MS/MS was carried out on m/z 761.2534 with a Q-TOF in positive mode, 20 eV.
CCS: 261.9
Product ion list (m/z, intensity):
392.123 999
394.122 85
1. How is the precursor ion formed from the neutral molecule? [2M+Na]+
2. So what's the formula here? C17H21F2N3O2S
